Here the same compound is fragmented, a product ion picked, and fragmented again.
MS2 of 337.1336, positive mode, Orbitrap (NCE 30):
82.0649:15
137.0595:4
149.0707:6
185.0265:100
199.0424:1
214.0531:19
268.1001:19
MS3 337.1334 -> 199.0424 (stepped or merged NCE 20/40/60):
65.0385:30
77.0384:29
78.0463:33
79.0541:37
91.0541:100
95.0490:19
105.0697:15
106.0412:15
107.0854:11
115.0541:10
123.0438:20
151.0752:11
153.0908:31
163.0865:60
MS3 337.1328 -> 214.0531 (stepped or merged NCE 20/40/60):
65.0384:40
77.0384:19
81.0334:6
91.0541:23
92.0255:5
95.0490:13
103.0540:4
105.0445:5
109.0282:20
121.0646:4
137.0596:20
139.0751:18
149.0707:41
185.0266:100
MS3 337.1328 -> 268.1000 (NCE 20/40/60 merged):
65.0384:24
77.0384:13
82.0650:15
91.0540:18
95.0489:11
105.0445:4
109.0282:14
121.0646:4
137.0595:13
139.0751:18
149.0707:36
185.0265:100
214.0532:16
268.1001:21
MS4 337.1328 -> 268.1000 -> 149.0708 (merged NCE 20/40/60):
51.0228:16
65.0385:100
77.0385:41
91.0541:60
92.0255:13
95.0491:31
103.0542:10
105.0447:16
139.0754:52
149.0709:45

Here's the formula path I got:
C15H21N4O3S+ -(C6H10N4)-> C9H11O3S+
C15H21N4O3S+ -(C6H9N3)-> C9H12NO3S+
C15H21N4O3S+ -(C2H3N3)-> C13H18NO3S+
Adduct: [M+H]+
Formula: C15H20N4O3S
Smiles: CCOc1ccc(S(=O)(=O)N2CCC(n3ccnn3)CC2)cc1
